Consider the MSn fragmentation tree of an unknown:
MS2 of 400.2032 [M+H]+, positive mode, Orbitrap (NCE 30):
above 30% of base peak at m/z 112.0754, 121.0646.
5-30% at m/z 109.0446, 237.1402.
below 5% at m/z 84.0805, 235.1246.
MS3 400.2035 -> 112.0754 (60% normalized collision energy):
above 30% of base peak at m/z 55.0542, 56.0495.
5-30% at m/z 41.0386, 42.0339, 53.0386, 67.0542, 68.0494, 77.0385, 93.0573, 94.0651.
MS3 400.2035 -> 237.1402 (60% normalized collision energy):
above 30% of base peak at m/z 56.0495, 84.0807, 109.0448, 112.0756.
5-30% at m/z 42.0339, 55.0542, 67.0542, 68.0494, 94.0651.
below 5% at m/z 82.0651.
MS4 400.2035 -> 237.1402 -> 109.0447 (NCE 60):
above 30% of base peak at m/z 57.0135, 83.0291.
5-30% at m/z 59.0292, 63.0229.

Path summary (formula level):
C22H27FN3O3+ -(C16H17FN2O2)-> C6H10NO+
C22H27FN3O3+ -(C9H9NO2)-> C13H18FN2O+ -(C6H12N2O)-> C7H6F+
Elemental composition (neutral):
C22H26FN3O3
In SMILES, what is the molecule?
COc1cccc(CNC(=O)N2CCC(C(=O)NCc3ccc(F)cc3)CC2)c1
